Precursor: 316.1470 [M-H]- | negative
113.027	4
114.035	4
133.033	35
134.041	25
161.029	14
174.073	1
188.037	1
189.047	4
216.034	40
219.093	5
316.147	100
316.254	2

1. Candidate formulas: C17H20FN3O2 (+1.0 ppm), C10H17F2N9O (+5.9 ppm), C17H23N3OS (-6.0 ppm); 29 CHNOPSFCl formulas within 10 ppm
2. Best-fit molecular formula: C17H20FN3O2
3. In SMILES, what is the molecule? CCCN1CCCN(C(=O)c2cc3c(F)cccc3[nH]2)CC1=O
4. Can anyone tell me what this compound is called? 4-(4-fluoro-1H-indole-2-carbonyl)-1-propyl-1,4-diazepan-2-one
5. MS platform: Bruker timsTOF Pro 2
6. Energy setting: 20/40/60 eV combined
7. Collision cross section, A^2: 177.1
